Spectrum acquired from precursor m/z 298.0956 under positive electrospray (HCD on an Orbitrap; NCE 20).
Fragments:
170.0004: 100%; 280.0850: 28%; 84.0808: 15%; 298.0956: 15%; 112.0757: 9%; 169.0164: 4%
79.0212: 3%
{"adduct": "[M+H]+", "neutral_mass": "297.0880", "precursor_ion": "C13H17ClN3O3+", "fragments": "280.0850 C13H15ClN3O2+, 170.0004 C7H5ClNO2+, 84.0808 C5H10N+", "neutral_losses": "H2O (water) to 280.0850", "formula": "C13H16ClN3O3", "rdbe": "7", "groups": "amide, lactam, methoxy, pyridine, aryl chloride", "smiles": "COc1ncc(C(=O)NC2CCCCNC2=O)cc1Cl"}
